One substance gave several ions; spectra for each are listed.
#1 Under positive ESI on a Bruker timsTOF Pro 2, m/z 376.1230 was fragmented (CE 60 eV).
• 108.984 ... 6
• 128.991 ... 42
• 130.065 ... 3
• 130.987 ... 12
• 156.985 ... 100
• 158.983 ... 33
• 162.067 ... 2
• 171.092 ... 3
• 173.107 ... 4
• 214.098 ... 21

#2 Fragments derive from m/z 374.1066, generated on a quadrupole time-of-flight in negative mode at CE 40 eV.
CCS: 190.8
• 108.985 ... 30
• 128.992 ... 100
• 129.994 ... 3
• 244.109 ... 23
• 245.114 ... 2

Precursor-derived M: 375.1157 from 376.1230 as [M+H]+, 375.1139 from 374.1066 as [M-H]-.
FORMULA	C19H19ClFN3O2
FRAGMENTS	from the [M+H]+ precursor, 214.098 C12H12N3O+, 173.107 C11H13N2+, 156.985 C7H3ClFO+, 128.991 C6H3ClF+, 108.984 C6H2Cl+
SMILES	NC(=O)c1ccc(N2CCCCC2)c(NC(=O)c2ccc(Cl)cc2F)c1
